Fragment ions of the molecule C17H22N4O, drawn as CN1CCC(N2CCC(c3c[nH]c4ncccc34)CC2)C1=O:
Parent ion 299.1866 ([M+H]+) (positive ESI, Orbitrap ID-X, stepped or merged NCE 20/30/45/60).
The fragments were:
299.1870 : 1.00 = C17H23N4O+
228.1497 : 0.35 = C14H18N3+
127.0865 : 0.23 = C6H11N2O+
44.0495 : 0.18 = C2H6N+
181.1336 : 0.18 = C10H17N2O+
58.0651 : 0.16 = C3H8N+
179.1181 : 0.12 = C10H15N2O+
171.0918 : 0.12 = C11H11N2+
110.0964 : 0.11 = C7H12N+
99.0916 : 0.10 = C5H11N2+
119.0603 : 0.09 = C7H7N2+
84.0807 : 0.08 = C5H10N+
94.0650 : 0.05 = C6H8N+
56.0494 : 0.05 = C3H6N+
120.0681 : 0.04 = C7H8N2+
96.0807 : 0.04 = C6H10N+
